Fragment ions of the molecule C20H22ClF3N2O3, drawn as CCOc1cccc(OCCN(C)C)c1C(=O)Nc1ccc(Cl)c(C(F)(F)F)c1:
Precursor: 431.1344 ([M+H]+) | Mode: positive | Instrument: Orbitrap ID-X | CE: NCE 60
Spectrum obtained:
> 30 %: [72.0806 [C4H10N+]]
5–30 %: [70.0649 [C4H8N+]]
≤ 5 %: [42.0338 [C2H4N+],44.0494 [C2H6N+],74.0598 [C3H8NO+]]
